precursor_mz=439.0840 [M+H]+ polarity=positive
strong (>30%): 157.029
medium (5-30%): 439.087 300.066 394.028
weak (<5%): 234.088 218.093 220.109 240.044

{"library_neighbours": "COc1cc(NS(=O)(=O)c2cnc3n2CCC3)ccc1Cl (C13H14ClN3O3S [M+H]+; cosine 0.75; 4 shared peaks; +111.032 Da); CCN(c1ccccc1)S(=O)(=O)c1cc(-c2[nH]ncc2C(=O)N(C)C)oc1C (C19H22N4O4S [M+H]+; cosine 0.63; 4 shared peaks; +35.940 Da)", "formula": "C18H19ClN4O5S", "precursor_ion": "C18H20ClN4O5S+", "rdbe": "11", "smiles": "COc1ccc(Cl)cc1NS(=O)(=O)c1cc(-c2[nH]ncc2C(=O)N(C)C)oc1C", "name": "5-{4-[(5-CHLORO-2-METHOXYPHENYL)SULFAMOYL]-5-METHYLFURAN-2-YL}-N,N-DIMETHYL-1H-PYRAZOLE-4-CARBOXAMIDE", "instrument": "Orbitrap ID-X", "collision_energy": "20% (normalized)"}
